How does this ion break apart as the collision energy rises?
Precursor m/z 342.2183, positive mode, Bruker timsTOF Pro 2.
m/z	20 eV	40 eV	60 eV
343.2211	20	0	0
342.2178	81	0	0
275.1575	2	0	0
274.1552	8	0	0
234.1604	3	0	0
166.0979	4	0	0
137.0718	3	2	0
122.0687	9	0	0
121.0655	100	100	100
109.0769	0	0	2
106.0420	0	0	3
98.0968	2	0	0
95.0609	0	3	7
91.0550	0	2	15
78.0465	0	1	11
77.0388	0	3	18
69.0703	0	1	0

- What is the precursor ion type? [M+H]+
- Assign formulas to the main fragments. 121.0655 C8H9O+; 91.0550 C7H7+; 78.0465 C6H6+; 77.0388 C6H5+
- Formula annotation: C20H27N3O2
- Best-matching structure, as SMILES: c1cc(CN(C(=O)CCc2cnn(C)c2)C(C)C2CC2)ccc1OC
